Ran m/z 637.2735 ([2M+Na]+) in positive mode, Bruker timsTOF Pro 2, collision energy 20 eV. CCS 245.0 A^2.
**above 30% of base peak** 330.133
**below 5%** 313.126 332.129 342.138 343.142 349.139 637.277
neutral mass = 307.1420
formula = C16H21NO5
